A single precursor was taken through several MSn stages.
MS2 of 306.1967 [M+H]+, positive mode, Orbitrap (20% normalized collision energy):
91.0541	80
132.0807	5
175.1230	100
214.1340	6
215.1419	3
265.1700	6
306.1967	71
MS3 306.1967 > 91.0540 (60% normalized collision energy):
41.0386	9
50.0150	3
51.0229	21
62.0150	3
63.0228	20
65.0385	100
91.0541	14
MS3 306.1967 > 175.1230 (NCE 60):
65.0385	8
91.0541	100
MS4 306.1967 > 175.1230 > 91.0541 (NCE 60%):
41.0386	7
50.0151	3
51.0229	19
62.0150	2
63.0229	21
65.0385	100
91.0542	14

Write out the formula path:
C20H24N3+ -(C13H17N3)-> C7H7+
C20H24N3+ -(C9H9N)-> C11H15N2+ -(C4H8N2)-> C7H7+
What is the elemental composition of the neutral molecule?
C20H23N3
Deduced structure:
N#CCC1CN(Cc2ccccc2)CCN1Cc1ccccc1
